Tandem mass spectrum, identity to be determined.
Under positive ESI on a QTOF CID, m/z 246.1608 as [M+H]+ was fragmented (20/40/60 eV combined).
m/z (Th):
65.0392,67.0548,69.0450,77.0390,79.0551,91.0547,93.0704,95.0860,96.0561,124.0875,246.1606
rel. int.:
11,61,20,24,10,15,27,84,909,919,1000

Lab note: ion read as [M+H]+, so M = 246.1608 - 1.0073 = 245.1535 Da.
We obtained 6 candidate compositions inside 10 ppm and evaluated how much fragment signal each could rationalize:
C11H20FN3O2 -1.8 ppm, 98%
C14H19N3O +2.9 ppm, 100%
C12H24NO2P -3.8 ppm, 97%
C13H24ClNO -4.6 ppm, 95%
C7H16FN9 +9.2 ppm, 100%
Equal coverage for C14H19N3O and C7H16FN9 in the MS/MS; the formula we report is C14H19N3O (+2.9 ppm, RDBE 7).
Proposed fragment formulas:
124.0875 C6H10N3+, loss of C8H10O
96.0561 C4H6N3+, loss of C10H14O
95.0860 C7H11+, loss of C7H9N3O
67.0548 C5H7+, loss of C9H13N3O
Proposed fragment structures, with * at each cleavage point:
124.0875 *N1CCCn2nccc21
95.0860 *C1CC2(CCC2)C1
With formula C14H19N3O, the structure that explains the spectrum is O=C(C1CC2(CCC2)C1)N1CCCn2nccc21.
